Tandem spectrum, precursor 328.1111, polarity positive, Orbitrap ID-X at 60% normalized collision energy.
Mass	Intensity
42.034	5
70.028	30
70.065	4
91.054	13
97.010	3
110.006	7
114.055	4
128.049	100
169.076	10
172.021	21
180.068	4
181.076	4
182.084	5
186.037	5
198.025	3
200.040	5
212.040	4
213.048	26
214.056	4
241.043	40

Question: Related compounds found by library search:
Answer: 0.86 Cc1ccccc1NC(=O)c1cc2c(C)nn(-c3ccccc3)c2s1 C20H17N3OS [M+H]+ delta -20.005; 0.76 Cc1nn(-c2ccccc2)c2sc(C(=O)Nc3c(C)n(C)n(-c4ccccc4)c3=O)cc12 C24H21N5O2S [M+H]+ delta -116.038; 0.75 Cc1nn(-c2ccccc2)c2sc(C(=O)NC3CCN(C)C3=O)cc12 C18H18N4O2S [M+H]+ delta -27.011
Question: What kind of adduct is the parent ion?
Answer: [M+H]+
Question: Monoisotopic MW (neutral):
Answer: 327.1041
Question: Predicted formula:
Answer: C17H17N3O2S
Question: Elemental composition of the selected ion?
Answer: C17H18N3O2S+
Question: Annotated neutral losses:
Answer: C4H9NO (morpholine) to 241.043
Question: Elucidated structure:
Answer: Cc1nn(-c2ccccc2)c2sc(C(=O)N3CCOCC3)cc12
